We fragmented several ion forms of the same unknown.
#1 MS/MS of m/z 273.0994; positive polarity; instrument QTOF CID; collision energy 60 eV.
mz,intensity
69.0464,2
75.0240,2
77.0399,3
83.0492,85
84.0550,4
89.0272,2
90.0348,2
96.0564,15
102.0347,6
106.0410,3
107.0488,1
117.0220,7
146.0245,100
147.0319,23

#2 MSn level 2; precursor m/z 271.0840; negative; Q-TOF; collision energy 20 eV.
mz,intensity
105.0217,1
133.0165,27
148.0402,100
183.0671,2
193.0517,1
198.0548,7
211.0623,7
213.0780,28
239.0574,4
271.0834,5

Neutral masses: 272.0921 from 273.0994 as [M+H]+; 272.0913 from 271.0840 as [M-H]-.
FORMULA: C13H12N4O3
FRAGMENTS: from the [M+H]+ precursor, 146.0245 C8H4NO2+, 106.0410 C5H4N3+, 102.0347 C7H4N+, 96.0564 C4H6N3+, 77.0399 C6H5+
SMILES: COc1cc(C#N)ccc1OCC(=O)Nc1cc[nH]n1
NAME: 2-(4-cyano-2-methoxyphenoxy)-N-(1H-pyrazol-3-yl)acetamide
